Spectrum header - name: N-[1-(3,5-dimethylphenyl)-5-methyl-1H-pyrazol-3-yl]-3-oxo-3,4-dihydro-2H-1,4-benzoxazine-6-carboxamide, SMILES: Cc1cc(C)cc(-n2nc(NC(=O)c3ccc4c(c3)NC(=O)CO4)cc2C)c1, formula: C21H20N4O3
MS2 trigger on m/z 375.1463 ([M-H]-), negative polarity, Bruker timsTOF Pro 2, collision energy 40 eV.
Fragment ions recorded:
120.046	100	C7H6NO-
347.152	90	C20H19N4O2-
118.030	47	C7H4NO-
375.147	28	C21H19N4O3-
345.135	24	C20H17N4O2-
332.140	22	C20H18N3O2-
148.041	18	C8H6NO2-
200.120	10	C12H14N3-
146.025	6	C8H4NO2-
93.035	5	C6H5O-
333.138	5	C19H17N4O2-
106.030	4	C6H4NO-
Ion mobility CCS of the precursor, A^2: 209.3
